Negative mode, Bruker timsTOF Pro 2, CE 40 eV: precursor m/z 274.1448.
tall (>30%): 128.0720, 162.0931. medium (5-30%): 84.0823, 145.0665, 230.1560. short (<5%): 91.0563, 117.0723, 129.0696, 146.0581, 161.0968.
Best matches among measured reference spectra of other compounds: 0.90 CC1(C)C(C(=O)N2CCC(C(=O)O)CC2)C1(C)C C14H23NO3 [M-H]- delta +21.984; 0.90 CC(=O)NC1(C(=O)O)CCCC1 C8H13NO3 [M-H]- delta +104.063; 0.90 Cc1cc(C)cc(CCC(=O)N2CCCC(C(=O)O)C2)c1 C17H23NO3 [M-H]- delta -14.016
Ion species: [M-H]-
From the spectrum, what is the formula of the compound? C16H21NO3
Ion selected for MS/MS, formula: C16H20NO3-
Structure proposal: CC(Cc1ccccc1)C(=O)NC(C)(C(=O)O)C1CC1
